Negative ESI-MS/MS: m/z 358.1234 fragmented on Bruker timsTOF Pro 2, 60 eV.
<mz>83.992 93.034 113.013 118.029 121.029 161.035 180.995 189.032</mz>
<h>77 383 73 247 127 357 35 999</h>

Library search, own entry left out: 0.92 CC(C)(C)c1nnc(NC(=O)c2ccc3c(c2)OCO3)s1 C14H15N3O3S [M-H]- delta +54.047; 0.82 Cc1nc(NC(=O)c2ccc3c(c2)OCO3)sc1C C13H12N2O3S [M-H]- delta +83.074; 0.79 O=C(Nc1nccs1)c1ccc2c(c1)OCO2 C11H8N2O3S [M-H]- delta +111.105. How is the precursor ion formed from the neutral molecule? [M-H]-. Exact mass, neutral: 359.1304. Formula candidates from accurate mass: C18H21N3O3S (+0.9 ppm), C15H20ClF2N5O (-4.9 ppm), C15H22ClF4NO2 (+8.8 ppm), C12H19FN7O3P (+10.0 ppm); 79 CHNOPSFCl formulas within 10 ppm. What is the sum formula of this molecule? C18H21N3O3S. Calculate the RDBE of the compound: 10. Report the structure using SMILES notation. CC1CCN(Cc2csc(NC(=O)c3ccc4c(c3)OCO4)n2)CC1.
